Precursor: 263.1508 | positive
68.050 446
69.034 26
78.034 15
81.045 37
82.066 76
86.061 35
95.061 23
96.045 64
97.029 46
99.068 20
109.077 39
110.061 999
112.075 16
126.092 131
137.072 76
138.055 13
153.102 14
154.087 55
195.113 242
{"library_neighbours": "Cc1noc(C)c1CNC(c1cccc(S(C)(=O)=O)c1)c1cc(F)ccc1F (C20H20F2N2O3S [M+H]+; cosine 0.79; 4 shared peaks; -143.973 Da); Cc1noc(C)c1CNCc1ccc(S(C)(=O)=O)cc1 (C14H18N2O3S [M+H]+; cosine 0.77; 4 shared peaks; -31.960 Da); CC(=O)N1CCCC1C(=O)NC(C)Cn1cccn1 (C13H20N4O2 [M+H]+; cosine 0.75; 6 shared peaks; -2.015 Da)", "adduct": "[M+H]+", "formula": "C13H18N4O2", "fragments": "195.113 C10H15N2O2+; 110.061 C6H8NO+; 68.050 C4H6N+", "rdbe": "7", "smiles": "C(C(C)NC(=O)Cc1c(C)noc1C)n1cccn1", "instrument": "Bruker timsTOF Pro 2", "collision_energy": "40 eV", "ccs": "160.6"}
